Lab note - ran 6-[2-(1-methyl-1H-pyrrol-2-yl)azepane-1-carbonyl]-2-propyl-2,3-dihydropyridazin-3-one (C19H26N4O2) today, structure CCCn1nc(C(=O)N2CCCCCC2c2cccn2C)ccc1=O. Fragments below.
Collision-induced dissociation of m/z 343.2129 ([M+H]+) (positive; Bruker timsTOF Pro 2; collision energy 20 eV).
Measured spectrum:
Major: 162.128 [C11H16N+]	262.155 [C14H20N3O2+]
Moderate: 165.067 [C8H9N2O2+]	343.214 [C19H27N4O2+]
Minor: 94.066 [C6H8N+]
Collision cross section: 185.4
